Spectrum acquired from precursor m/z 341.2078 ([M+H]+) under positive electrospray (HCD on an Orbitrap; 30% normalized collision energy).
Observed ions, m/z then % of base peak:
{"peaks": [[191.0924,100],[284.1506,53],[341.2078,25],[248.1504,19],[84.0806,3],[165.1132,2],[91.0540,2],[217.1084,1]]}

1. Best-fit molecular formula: C18H24N6O
2. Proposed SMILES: c1cccc(NC(=O)Nc2c(C)nc(N3CCN(C)CC3)nc2C)c1
